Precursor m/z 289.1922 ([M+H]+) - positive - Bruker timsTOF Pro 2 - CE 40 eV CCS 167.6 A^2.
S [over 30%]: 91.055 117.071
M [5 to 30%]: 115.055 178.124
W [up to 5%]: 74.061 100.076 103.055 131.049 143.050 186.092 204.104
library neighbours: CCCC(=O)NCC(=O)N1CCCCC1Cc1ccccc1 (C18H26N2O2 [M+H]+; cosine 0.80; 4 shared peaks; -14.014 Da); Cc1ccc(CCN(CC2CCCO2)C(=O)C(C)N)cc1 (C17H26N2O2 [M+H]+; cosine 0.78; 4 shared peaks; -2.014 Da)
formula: C17H24N2O2
smiles: CC(NC(=O)N1CCOC(Cc2ccccc2)C1)C1CC1
